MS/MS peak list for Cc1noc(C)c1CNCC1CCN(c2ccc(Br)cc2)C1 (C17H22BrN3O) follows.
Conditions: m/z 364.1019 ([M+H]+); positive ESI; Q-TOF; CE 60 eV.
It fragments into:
[68.051]=1.00 (C4H6N+)
[82.067]=0.05 (C5H8N+)
[110.061]=0.38 (C6H8NO+)
[130.066]=0.27 (C9H8N+)
[143.073]=0.08 (C10H9N+)
[144.082]=0.14 (C10H10N+)
[154.950]=0.17 (C6H4Br+)
[156.082]=0.11 (C11H10N+)
[157.089]=0.13 (C11H11N+)
[158.097]=0.08 (C11H12N+)
[159.107]=0.06 (C11H13N+)
[172.077]=0.06
[181.961]=0.43 (C7H5BrN+)
[182.969]=0.14 (C7H6BrN+)
[221.991]=0.23 (C10H9BrN+)
[224.007]=0.10 (C10H11BrN+)
[226.124]=0.05
[236.008]=0.61 (C11H11BrN+)
[253.134]=0.05 (C16H17N2O+)
[267.149]=0.09 (C17H19N2O+)
Collision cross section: 176.6
